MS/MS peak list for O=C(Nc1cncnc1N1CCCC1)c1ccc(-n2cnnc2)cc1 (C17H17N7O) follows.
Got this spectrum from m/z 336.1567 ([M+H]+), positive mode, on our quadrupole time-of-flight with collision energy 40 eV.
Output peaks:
m/z (Th):
109.064 121.051 135.067 136.075 144.045 145.040 165.114 166.098 172.051 191.093 238.074 240.088 265.084 294.110 309.147 336.158
Relative:
14.0 5.2 12.0 32.6 9.3 14.9 10.1 9.5 48.7 11.6 25.5 5.6 69.5 5.8 54.9 100.0
annotation:
- [C5H5N4+] [C6H7N4+] - - - [C8H13N4+] - [C9H6N3O+] [C9H11N4O+] - - [C13H9N6O+] [C14H12N7O+] - [C17H18N7O+]
Ion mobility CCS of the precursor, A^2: 189.5
